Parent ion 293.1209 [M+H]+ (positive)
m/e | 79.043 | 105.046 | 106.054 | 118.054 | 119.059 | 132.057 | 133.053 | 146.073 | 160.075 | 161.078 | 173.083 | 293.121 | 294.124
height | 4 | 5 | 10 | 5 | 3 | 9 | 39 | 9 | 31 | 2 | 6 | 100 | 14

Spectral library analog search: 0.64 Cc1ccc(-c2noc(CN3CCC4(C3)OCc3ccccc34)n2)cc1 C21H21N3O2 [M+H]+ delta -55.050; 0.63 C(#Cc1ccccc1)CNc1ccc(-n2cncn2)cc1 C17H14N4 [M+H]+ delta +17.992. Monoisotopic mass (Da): 292.1124. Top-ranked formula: C17H13FN4. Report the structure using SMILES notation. Fc1ccc(C#CCNc2ccc(-n3cncn3)cc2)cc1. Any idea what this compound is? N-[3-(4-fluorophenyl)prop-2-yn-1-yl]-4-(1H-1,2,4-triazol-1-yl)aniline. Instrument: Bruker timsTOF Pro 2. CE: 20/40/60 eV combined.
